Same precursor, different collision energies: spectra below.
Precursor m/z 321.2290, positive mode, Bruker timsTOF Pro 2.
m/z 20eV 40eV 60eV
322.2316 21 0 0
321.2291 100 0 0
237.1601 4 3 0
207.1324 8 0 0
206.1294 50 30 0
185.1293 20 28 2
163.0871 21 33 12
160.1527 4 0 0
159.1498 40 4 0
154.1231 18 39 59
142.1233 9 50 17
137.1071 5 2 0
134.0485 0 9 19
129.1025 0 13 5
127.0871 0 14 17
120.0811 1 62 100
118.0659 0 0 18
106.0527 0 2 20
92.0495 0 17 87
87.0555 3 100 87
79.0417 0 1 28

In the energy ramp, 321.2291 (C17H29N4O2+) starts as the base peak and 120.0811 (C8H10N+) ends as it.
Adduct	[M+H]+
Formula	C17H28N4O2
Smiles	C1(C)CN(CCNC(=O)NC(CC)c2ccncc2)CC(C)O1
